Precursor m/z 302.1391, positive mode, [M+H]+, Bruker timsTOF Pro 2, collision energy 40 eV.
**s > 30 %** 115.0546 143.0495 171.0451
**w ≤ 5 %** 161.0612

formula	C17H19NO4
smiles	COC(=O)C(NC(=O)c1cccc(-c2ccoc2)c1)C(C)C
name	methyl 2-{[3-(furan-3-yl)phenyl]formamido}-3-methylbutanoate
